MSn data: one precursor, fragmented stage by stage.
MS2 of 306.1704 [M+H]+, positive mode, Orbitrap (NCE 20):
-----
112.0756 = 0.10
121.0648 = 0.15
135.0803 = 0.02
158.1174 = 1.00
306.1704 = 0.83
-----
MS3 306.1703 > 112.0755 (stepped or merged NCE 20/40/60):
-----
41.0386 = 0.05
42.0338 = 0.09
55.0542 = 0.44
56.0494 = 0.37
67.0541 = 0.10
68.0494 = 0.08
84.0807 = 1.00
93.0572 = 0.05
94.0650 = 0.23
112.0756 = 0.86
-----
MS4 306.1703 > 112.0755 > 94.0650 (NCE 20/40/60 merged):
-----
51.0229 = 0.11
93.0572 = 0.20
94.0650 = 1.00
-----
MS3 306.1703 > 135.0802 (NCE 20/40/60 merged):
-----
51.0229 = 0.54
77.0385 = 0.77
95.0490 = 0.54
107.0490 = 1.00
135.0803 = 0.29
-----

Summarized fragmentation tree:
C17H24NO4+ -(C11H14O3)-> C6H10NO+ -(H2O)-> C6H8N+
Molecular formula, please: C17H23NO4. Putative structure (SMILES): CCOC(=O)C1CCN(C(=O)Cc2ccc(OC)cc2)CC1.
